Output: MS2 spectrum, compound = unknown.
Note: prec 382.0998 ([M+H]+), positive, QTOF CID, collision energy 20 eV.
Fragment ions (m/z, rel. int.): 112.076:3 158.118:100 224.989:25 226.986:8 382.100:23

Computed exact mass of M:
381.0914
Give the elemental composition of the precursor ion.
C17H21ClN3O3S+
Annotated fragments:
224.989 C9H6ClN2OS+, 158.118 C8H16NO2+
What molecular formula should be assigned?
C17H20ClN3O3S
From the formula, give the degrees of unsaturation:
9
Which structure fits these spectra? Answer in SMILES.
C1CC(C(=O)OCC)CN(C(=O)CSc2nc3cc(Cl)ccc3[nH]2)C1
